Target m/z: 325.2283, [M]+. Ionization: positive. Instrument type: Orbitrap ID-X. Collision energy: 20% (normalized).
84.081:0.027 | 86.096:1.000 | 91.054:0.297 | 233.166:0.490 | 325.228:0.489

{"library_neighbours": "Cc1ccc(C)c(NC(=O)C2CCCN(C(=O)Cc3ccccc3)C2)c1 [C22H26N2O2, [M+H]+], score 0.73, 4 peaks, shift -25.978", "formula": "C21H29N2O+", "class": "Organic acids and derivatives > Carboxylic acids and derivatives > Amino acids, peptides, and analogues", "smiles": "CC[N+](CC)(CC(=O)Nc1c(C)cccc1C)Cc1ccccc1", "name": "Denatonium"}
